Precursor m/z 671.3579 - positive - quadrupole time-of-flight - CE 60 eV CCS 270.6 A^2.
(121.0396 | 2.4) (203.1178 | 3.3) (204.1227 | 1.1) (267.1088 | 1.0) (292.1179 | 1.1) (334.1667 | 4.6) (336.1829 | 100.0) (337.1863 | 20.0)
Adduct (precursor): [2M+H]+
Give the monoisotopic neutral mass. 335.1746
Formula: C19H21N5O
Candidate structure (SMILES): CC1CCN(c2ccc(C(=O)Nc3ccc4[nH]ncc4c3)cn2)CC1
